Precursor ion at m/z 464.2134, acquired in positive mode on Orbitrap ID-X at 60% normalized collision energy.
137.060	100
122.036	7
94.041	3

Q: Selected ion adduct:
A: [M+NH4]+
Q: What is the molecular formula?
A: C20H30O11
Q: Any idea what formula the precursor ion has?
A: C20H34NO11+
Q: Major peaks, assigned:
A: 137.060 C8H9O2+, 122.036 C7H6O2+
Q: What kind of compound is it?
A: Benzene and substituted derivatives
Q: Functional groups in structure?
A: ester; alcohol; methoxy; glycoside; benzene ring
Q: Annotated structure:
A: CCC(C)(O)C(O)C(=O)OCc1ccc(OC2OC(CO)C(O)C(O)C2O)c(OC)c1
